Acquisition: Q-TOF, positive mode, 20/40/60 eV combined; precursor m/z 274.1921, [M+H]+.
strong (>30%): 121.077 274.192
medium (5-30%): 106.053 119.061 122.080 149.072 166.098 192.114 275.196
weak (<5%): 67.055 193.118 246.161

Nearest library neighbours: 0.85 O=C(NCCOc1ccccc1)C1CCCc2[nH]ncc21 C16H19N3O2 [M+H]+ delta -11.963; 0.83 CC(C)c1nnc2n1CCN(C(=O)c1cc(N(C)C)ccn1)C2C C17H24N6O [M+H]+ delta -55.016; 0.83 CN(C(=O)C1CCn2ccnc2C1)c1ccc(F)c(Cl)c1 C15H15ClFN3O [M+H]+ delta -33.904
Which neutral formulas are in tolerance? C13H24FN3O2 (-1.6 ppm), C16H23N3O (+2.6 ppm), C14H28NO2P (-3.4 ppm), C11H23F4N3 (+7.4 ppm), C9H20FN9 (+8.2 ppm); 7 CHNOPSFCl formulas within 10 ppm
What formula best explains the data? C16H23N3O
Precursor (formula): C16H24N3O+
Which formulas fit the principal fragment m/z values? 192.114 C10H14N3O+, 166.098 C8H12N3O+, 149.072 C8H9N2O+, 121.077 C7H9N2+, 106.053 C6H6N2+
Annotation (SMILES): O=C(NC1CCC12CCCC2)C1CCn2ccnc2C1
Which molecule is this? N-{spiro[3.4]octan-1-yl}-5H,6H,7H,8H-imidazo[1,2-a]pyridine-7-carboxamide
